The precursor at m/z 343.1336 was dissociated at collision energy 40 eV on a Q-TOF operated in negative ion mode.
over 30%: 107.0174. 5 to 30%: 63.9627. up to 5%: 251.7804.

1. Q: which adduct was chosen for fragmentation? [M+HCOO]-
2. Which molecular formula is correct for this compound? C14H22N2O3S
3. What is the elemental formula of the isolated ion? C15H23N2O5S-
4. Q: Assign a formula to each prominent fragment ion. 107.0174 C3H7O2S-; 63.9627 O2S-
5. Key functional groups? amide, sulfone, aniline nitrogen, benzene ring
6. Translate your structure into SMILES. O=S(=O)(Cc1ccc(NC(CC)C(N)=O)cc1)C(C)C
